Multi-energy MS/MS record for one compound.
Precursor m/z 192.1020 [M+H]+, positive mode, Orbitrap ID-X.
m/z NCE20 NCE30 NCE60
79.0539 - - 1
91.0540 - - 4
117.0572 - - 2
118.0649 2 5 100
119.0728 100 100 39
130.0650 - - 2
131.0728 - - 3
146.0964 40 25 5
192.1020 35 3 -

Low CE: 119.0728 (C8H9N+) most intense. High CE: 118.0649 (C8H8N+) most intense.
1. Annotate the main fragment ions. 146.0964 C10H12N+; 119.0728 C8H9N+; 118.0649 C8H8N+
2. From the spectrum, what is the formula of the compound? C11H13NO2
3. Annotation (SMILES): CC(C(=O)O)N1CCc2ccccc21
